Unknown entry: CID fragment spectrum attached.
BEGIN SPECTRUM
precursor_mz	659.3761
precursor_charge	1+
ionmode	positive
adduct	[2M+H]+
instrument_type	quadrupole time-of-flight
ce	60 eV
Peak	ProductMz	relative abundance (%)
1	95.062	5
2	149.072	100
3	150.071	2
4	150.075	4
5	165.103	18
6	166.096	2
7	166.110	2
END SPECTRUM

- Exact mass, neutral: 329.1852
- Which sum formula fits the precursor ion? C34H47N10O4+
- Peak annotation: 165.103 C9H13N2O+, 149.072 C8H9N2O+, 95.062 C5H7N2+
- The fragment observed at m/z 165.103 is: C9H13N2O+
- Elemental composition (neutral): C17H23N5O2
- What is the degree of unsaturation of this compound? 9
- Detected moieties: amide, pyridine, pyrazole
- Structural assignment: CN(C)c1ccc(C(=O)NC2CCCOC2c2cnn(C)c2)cn1
